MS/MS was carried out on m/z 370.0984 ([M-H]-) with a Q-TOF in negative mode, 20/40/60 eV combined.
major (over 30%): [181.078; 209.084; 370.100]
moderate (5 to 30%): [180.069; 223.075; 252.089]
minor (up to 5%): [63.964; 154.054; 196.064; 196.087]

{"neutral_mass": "371.1052", "formula": "C17H17N5O3S", "fragments": "252.089 C13H10N5O-, 209.084 C12H9N4-", "name": "N-(1,1-dioxo-1lambda6-thiolan-3-yl)-5-methyl-1-(quinolin-5-yl)-1H-1,2,3-triazole-4-carboxamide", "smiles": "Cc1c(C(=O)NC2CCS(=O)(=O)C2)nnn1-c1cccc2ncccc12"}
